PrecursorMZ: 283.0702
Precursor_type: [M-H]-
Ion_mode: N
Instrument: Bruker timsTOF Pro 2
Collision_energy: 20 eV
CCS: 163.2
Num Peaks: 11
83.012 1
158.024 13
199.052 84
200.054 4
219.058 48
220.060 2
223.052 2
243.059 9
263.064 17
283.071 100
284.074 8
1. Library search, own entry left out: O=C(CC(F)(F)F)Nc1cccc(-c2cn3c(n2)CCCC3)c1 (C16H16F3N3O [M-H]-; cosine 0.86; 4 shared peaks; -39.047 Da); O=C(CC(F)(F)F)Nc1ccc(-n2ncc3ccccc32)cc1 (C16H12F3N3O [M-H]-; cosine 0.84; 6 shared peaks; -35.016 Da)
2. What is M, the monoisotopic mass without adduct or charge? 284.0773
3. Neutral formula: C13H11F3N2O2
4. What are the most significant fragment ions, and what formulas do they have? 263.064 C13H9F2N2O2-; 243.059 C13H8FN2O2-; 199.052 C11H7N2O2-
5. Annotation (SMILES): Cc1coc(-c2cccc(NC(=O)CC(F)(F)F)c2)n1
